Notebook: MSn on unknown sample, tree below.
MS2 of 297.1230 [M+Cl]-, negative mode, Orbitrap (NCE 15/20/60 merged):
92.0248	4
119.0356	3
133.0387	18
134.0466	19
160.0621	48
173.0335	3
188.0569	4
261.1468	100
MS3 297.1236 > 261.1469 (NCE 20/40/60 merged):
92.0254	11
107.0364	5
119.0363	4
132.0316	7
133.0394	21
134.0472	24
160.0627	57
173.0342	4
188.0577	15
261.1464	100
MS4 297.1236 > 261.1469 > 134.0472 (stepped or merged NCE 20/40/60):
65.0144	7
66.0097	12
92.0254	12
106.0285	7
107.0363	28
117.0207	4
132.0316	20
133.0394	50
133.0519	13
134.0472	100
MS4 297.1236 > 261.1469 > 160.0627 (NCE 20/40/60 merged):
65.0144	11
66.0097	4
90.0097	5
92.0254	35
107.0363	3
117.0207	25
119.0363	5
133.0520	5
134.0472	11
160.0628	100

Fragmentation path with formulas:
C12H18ClN6O- -(ClH)-> C12H17N6O- -(C7H13NO)-> C5H4N5-
C12H18ClN6O- -(ClH)-> C12H17N6O- -(C5H11NO)-> C7H6N5-
Formula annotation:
C12H18N6O
Canonical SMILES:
O=C(NC(C)(C)C)C(C)Nc1ncnc2nc[nH]c12
